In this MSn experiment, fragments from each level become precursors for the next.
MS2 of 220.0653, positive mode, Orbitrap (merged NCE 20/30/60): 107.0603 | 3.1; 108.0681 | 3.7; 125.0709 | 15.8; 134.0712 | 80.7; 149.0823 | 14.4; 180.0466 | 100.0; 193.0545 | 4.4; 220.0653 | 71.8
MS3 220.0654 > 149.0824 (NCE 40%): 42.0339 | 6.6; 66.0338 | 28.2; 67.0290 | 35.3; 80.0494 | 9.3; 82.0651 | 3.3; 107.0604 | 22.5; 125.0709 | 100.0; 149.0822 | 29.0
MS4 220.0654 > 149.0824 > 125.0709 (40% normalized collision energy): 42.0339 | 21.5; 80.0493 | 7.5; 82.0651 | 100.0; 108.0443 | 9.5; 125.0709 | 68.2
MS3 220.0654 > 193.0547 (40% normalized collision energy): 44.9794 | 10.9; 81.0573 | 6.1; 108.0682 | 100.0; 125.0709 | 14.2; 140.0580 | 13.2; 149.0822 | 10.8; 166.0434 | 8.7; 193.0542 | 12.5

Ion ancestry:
C9H10N5S+ -(C2HNS)-> C7H9N4+
C9H10N5S+ -(CHN)-> C8H9N4S+
- Which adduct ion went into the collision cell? [M+H]+
- Which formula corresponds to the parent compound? C9H9N5S
- Candidate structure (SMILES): Cc1cc(C)n2nc(SCC#N)nc2n1
